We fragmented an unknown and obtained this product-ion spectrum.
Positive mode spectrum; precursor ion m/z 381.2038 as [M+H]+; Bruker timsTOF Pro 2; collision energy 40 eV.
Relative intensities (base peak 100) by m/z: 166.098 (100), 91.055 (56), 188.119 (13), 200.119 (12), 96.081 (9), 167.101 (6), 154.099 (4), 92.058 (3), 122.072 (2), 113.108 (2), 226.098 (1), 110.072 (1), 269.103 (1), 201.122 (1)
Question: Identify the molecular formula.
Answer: C20H24N6O2
Question: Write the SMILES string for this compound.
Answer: Cc1cc(NC(=O)Cn2nc3n(c2=O)CCCCC3)n(Cc2ccccc2)n1
